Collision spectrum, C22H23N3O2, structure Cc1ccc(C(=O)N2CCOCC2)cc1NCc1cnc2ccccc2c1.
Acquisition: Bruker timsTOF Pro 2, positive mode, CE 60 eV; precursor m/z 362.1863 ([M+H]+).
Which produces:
105.057	6	C7H7N+
115.055	28
142.065	100	C10H8N+
143.073	60	C10H9N+
231.097	13
232.108	30
233.118	13
245.108	8	C17H13N2+
